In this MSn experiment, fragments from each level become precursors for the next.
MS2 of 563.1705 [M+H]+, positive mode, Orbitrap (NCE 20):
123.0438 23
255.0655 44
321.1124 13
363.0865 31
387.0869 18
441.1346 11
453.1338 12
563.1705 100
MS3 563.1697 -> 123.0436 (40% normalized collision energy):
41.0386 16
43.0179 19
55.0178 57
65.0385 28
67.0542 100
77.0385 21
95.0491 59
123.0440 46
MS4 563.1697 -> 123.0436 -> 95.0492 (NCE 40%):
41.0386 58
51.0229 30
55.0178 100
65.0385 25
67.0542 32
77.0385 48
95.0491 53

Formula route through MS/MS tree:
C34H27O8+ -(C27H20O6)-> C7H7O2+ -(CO)-> C6H7O+
1. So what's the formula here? C34H26O8
2. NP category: Shikimates and Phenylpropanoids / Isoflavonoids
3. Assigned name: Albanol A
4. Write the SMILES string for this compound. CC1=CC2c3c(O)cc(-c4cc5ccc(O)cc5o4)cc3OC3(c4ccc(O)cc4O)Oc4cc(O)ccc4C(C1)C23
5. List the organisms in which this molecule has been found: Morus alba, Morus lhou, Sorocea bonplandii, Sorocea hilarii and 4 more
